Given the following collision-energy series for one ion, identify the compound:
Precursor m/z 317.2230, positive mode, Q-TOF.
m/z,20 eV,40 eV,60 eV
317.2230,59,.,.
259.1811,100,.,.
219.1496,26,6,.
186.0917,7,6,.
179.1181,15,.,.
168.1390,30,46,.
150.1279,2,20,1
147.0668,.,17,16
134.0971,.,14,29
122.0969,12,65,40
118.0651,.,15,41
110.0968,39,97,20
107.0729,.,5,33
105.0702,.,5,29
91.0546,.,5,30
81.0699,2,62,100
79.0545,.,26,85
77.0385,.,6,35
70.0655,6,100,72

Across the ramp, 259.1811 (C16H23N2O+) is the base peak at the low end and 81.0699 (C6H9+) at the high end.
{"adduct": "[M+H]+", "formula": "C19H28N2O2", "smiles": "Cc1ccc(NC(=O)CN(C2CC2)C2CCCCC2O)c(C)c1"}
